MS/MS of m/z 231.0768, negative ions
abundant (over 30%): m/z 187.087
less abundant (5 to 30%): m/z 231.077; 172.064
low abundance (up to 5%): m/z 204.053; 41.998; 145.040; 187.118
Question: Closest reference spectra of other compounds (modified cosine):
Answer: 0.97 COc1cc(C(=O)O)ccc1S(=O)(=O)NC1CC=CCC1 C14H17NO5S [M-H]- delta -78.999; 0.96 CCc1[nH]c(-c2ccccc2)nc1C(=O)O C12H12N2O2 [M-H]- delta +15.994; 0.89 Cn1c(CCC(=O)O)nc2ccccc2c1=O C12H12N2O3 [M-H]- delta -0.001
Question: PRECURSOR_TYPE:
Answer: [M-H]-
Question: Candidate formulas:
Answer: C8H16F3O2P (+0.3 ppm), C12H12N2O3 (-3.1 ppm), C12H15ClF2 (+4.5 ppm); 8 CHNOPSFCl formulas within 5 ppm
Question: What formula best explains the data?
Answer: C12H12N2O3
Question: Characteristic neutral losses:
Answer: CO2 (carbon dioxide) to 187.087
Question: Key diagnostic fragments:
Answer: 41.998 = cyanate
Question: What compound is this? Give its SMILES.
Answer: Cn1c(CCC(=O)O)nc(=O)c2ccccc21
Question: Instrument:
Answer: Orbitrap ID-X
Question: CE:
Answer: 20% (normalized)
